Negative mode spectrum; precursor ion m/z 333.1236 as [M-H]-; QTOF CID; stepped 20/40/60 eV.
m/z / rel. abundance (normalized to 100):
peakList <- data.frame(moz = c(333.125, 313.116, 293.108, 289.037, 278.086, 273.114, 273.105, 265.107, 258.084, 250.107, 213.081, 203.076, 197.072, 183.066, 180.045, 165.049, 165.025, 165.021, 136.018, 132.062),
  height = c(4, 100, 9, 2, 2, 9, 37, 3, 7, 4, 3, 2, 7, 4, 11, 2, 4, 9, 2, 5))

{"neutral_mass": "334.1304", "precursor_ion": "C15H17F4N2O2-", "fragments": "313.116 C15H16F3N2O2-, 293.108 C15H15F2N2O2-, 273.105 C15H14FN2O2-", "neutral_losses": "FH (hydrogen fluoride) to 313.116", "formula": "C15H18F4N2O2", "rdbe": "6", "groups": "methoxy; urea; benzene ring; piperidine; trifluoromethyl; aryl fluoride", "smiles": "COc1ccc(F)cc1CNC(=O)N1CCCC(C(F)(F)F)C1", "name": "(3R)-N-[(5-fluoro-2-methoxyphenyl)methyl]-3-(trifluoromethyl)piperidine-1-carboxamide"}
